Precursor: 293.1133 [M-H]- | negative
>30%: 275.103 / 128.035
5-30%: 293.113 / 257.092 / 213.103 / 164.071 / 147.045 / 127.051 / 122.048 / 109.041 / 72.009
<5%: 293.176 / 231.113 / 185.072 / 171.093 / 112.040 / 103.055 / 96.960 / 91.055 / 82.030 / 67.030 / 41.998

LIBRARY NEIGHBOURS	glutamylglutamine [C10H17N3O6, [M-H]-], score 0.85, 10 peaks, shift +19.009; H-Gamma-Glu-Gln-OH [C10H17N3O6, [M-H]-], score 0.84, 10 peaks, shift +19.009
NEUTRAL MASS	294.1216
FORMULA	C14H18N2O5
FRAGMENTS	275.103 C14H15N2O4-; 164.071 C9H10NO2-; 147.045 C9H7O2-; 128.035 C5H6NO3-; 127.051 C5H7N2O2-
CLASS	Carboxylic acids and derivatives / Amino acids, peptides, and analogues
NP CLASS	Amino acids and Peptides; Small peptides
GROUPS	carboxylic acid; amide; primary amine; benzene ring
SMILES	NC(CCC(=O)NC(Cc1ccccc1)C(=O)O)C(=O)O
NAME	H-gamma-glu-phe-oh
MAIN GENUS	Allium
INSTRUMENT	Orbitrap ID-X, MSn scans merged into one pseudo-MS2
COLLISION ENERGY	stepped or merged NCE 15/20/40/60
